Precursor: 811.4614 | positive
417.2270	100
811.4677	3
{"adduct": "[2M+Na]+", "formula": "C23H30N4O2", "instrument": "Bruker timsTOF Pro 2", "collision_energy": "20/40/60 eV combined", "ccs": "285.1"}
